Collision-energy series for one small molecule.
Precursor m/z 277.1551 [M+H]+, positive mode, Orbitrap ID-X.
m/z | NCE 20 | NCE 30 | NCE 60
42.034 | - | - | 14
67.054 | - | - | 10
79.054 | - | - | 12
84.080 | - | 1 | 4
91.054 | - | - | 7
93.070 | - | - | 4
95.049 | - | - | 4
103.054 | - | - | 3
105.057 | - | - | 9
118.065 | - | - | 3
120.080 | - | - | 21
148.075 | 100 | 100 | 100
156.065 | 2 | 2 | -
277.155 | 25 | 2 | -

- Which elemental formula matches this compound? C15H20N2O3
- SMILES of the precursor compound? CN(C)c1ccc(C(=O)N2CCC(C(=O)O)CC2)cc1
